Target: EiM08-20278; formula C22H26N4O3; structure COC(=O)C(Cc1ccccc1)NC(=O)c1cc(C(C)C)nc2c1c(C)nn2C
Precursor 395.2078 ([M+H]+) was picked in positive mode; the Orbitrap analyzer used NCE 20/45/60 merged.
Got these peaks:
m/z (Th): 164.0819, 174.1027, 188.1183, 189.1261, 190.1336, 204.1131, 216.1132, 222.1240, 237.1261, 280.1809, 307.1918, 335.1866, 395.2076
int: 3, 16, 13, 80, 2, 5, 7, 3, 6, 13, 36, 46, 100
